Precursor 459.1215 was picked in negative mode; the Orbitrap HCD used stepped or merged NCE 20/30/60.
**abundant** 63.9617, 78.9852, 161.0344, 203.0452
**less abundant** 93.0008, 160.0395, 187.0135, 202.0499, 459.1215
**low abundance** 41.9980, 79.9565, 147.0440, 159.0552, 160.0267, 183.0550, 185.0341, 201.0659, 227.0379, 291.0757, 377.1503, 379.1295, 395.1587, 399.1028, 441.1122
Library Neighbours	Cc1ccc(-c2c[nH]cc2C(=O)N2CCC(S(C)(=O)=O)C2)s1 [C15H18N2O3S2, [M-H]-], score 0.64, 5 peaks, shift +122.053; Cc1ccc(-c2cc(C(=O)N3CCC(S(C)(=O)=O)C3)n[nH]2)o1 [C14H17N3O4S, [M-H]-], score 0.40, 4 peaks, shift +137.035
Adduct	[M-H]-
Candidate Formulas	C12H25ClF4N6O4S (+1.1 ppm), C16H22F5N4O4P (-2.4 ppm), C22H24N2O7S (-3.6 ppm), C17H27F2O10P (-4.8 ppm); 174 CHNOPSFCl formulas within 5 ppm
Formula	C22H24N2O7S
Fragments	203.0452 C10H7N2O3-; 78.9852 CH3O2S-; 63.9617 O2S-
Class	Isoindoles and derivatives / Isoindolines
Groups	amide; imide; sulfone; methoxy; benzene ring
Smiles	CCOc1cc(C(CS(C)(=O)=O)N2C(=O)c3cccc(NC(C)=O)c3C2=O)ccc1OC
Name	Apremilast
